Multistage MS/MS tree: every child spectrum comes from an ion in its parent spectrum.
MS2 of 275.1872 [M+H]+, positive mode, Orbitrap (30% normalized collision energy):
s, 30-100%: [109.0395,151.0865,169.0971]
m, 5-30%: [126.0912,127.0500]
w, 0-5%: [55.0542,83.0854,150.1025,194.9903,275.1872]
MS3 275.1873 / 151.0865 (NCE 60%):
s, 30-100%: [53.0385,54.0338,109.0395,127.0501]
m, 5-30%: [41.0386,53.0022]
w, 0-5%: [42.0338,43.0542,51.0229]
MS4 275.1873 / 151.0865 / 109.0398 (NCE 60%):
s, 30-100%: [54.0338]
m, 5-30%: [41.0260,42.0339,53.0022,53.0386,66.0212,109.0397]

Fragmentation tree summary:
C15H23N4O+, minus C7H12N2 gives C8H11N2O+, minus C3H6 gives C5H5N2O+
What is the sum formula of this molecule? C15H22N4O
Connectivity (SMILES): c1c(-c2nc(C3CCCCC3)no2)nn(C(C)C)c1C
